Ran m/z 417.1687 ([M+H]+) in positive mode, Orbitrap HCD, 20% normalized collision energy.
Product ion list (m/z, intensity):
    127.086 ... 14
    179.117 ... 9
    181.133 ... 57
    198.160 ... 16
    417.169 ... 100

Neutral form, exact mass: 416.1615. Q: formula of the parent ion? C21H26ClN4O3+. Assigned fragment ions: 198.160 C10H20N3O+, 181.133 C10H17N2O+, 179.117 C10H15N2O+, 127.086 C6H11N2O+. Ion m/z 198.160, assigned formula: C10H20N3O+. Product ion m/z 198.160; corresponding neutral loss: C11H6ClNO2. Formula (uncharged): C21H25ClN4O3. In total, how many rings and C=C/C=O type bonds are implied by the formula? 11. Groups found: amide; lactam; tertiary amine; benzene ring; piperidine; aryl chloride. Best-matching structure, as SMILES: CN1CCC(N2CCC(NC(=O)Cc3coc(-c4ccc(Cl)cc4)n3)CC2)C1=O.
